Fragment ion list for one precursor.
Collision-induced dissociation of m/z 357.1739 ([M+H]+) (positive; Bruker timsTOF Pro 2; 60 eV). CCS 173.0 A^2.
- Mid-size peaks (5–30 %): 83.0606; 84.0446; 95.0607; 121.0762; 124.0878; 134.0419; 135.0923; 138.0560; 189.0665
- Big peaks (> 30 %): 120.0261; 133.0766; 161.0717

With [M+H]+ as the ion type, we get M = 357.1739 - 1.0073 = 356.1666.
60 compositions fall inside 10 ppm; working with C16H22F2N4O3 (+1.8 ppm; RDBE 7).
Top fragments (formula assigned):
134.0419 C5H6F2NO+, loss of C11H17N3O2
133.0766 C8H9N2+, loss of C8H14F2N2O3
121.0762 C7H9N2+, loss of C9H14F2N2O3
120.0261 C4H4F2NO+, loss of C12H19N3O2
95.0607 C5H7N2+, loss of C11H16F2N2O3
84.0446 C4H6NO+, loss of C12H17F2N3O2
83.0606 C4H7N2+, loss of C12H16F2N2O3
What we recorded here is (5S,6S)-5-(6,6-difluoro-1,4-oxazepane-4-carbonyl)-1-methyl-6-(1-methyl-1H-imidazol-2-yl)piperidin-2-one, with formula C16H22F2N4O3 and SMILES CN1C(=O)CCC(C(=O)N2CCOCC(F)(F)C2)C1c1nccn1C.
